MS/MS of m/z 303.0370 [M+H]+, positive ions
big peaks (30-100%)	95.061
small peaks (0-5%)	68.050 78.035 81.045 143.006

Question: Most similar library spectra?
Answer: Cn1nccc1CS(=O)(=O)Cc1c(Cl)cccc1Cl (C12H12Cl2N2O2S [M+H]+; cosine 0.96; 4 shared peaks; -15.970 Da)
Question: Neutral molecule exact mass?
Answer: 302.0292
Question: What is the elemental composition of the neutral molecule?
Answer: C12H12ClFN2O2S
Question: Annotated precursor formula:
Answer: C12H13ClFN2O2S+
Question: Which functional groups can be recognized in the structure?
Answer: sulfone, benzene ring, pyrazole, aryl fluoride, aryl chloride
Question: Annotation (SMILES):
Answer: Cn1nccc1CS(=O)(=O)Cc1c(F)cccc1Cl
Question: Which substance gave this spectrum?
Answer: 5-{[(2-chloro-6-fluorophenyl)methanesulfonyl]methyl}-1-methyl-1H-pyrazole
Question: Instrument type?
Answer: Bruker timsTOF Pro 2
Question: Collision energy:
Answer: 60 eV
Question: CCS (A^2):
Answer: 164.1
